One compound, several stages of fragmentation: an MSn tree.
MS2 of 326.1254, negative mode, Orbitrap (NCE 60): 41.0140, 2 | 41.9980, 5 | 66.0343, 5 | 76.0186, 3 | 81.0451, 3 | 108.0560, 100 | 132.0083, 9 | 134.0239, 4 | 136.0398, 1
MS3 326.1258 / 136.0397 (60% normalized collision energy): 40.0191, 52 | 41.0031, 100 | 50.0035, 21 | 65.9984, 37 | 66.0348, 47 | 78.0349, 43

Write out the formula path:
C16H16N5O3-, minus C9H10N4O gives C7H6NO2-
adduct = [M-H]-
formula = C16H17N5O3
smiles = O=C(Nc1ccc2c(c1)OCO2)N1CC(n2cc(C3CC3)nn2)C1
